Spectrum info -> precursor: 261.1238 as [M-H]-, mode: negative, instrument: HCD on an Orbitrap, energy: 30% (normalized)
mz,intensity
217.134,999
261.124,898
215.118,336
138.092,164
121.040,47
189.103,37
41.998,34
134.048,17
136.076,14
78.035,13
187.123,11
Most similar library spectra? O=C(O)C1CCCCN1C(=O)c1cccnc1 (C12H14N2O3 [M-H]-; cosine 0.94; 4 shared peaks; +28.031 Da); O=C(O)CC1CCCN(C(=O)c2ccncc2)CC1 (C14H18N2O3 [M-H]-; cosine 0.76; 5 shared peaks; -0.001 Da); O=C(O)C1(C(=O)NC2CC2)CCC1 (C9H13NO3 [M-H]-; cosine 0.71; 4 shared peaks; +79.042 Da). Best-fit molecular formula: C14H18N2O3. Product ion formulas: 217.134 C13H17N2O-, 215.118 C13H15N2O-, 189.103 C11H13N2O-, 138.092 C8H12NO-, 121.040 C6H5N2O-. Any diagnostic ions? 41.998 = cyanate. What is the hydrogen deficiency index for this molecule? 7. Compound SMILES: O=C(O)CCC1CCCN(C(=O)c2cccnc2)C1.
